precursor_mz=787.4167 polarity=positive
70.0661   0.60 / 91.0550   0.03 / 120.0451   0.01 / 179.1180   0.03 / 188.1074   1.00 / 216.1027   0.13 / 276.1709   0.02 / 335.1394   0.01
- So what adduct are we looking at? [2M+H]+
- What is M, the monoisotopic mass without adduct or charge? 393.2052
- Elemental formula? C23H27N3O3
- Identify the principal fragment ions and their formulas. 216.1027 C13H14NO2+, 188.1074 C12H14NO+, 179.1180 C10H15N2O+, 70.0661 C4H8N+
- Key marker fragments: 91.0550 = benzyl/tropylium, 70.0661 = pyrrolinium (proline/pyrrolidine immonium)
- Which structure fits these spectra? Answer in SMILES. C(=O)(Cc1ccccc1)N1CCCC1C(=O)Nc1ccc(C(=O)NC(C)C)cc1
- Instrument: Bruker timsTOF Pro 2
- CE: 60 eV
- Collision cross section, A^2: 284.3
